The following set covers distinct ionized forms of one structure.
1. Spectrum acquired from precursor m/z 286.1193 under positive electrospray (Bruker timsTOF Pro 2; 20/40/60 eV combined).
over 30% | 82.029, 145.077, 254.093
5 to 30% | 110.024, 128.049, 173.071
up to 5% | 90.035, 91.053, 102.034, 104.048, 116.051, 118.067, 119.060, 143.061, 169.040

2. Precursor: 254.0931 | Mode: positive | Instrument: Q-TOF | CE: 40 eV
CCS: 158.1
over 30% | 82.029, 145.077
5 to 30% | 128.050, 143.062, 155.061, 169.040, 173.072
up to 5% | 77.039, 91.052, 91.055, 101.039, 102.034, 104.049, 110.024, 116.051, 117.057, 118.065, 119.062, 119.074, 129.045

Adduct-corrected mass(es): 285.1120 from 286.1193 as [M+H]+, 285.1120 from 254.0931 as [M+H-CH3OH]+.
Formula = C15H15N3O3
Fragments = from the [M+H]+ precursor, 254.093 C14H12N3O2+; 173.071 C10H9N2O+; 145.077 C9H9N2+; 110.024 C5H4NO2+; 82.029 C4H4NO+
Smiles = COCCN(C(=O)c1cc(C)no1)c1ccc(C#N)cc1
Name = N-(4-cyanophenyl)-N-(2-methoxyethyl)-3-methyl-1,2-oxazole-5-carboxamide
